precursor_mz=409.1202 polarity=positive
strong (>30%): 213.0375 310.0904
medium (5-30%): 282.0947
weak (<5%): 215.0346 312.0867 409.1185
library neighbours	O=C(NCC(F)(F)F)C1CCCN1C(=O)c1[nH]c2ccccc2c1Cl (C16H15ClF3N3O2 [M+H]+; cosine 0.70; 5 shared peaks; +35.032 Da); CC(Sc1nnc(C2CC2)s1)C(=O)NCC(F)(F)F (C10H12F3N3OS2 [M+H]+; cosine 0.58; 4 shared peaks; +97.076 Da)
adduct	[M+H]+
formula	C20H19F3N2O2S
fragments	310.0904 C18H16NO2S+, 282.0947 C17H16NOS+
smiles	O=C(NCC(F)(F)F)C1CCCN1C(=O)c1cc2c(s1)-c1ccccc1CC2
instrument	Bruker timsTOF Pro 2
collision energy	20 eV
ccs	196.1
